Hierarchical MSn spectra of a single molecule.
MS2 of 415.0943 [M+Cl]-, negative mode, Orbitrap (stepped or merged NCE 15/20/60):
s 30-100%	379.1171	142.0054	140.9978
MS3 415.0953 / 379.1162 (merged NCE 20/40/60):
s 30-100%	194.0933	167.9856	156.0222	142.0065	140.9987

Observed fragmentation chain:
C17H21Cl2N4O4-, minus ClH gives C17H20ClN4O4-
Elemental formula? C17H21ClN4O4
In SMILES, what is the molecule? COc1ccc(Cl)cc1NC(=O)CN1CCC2(CC1)NC(=O)N(C)C2=O
